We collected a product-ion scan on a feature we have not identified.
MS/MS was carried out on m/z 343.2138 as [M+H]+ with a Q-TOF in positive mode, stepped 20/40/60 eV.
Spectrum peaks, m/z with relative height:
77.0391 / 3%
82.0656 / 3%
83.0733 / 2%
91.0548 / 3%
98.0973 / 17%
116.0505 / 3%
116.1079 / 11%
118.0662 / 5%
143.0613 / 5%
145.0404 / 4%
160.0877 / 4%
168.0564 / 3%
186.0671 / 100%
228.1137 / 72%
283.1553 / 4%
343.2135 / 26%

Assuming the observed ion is [M+H]+, M is 343.2138 - 1.0073 = 342.2065 Da.
Exam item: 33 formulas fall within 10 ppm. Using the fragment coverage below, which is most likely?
C19H26N4O2 +2.8 ppm, 100%
C12H31FN6S2 +8.6 ppm, 82%
C17H25F3N4 +9.9 ppm, 91%
Alternative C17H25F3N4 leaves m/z 116.1079 unexplained; C19H26N4O2 annotates it as C6H14NO+.
Fragment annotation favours C19H26N4O2, with a +2.8 ppm error and RDBE of 9.
Going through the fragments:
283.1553 C16H19N4O+, loss of C3H8O
228.1137 C13H14N3O+, loss of C6H13NO
186.0671 C10H8N3O+, loss of C9H19NO
160.0877 C9H10N3+, loss of C10H17NO2
143.0613 C9H7N2+, loss of C10H20N2O2
116.1079 C6H14NO+, loss of C13H13N3O
98.0973 C6H12N+, loss of C13H15N3O2
The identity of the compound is CC(C)n1nc(-c2ccccc2)cc1NC(=O)N(C)CC(O)C1CC1, formula C19H26N4O2.
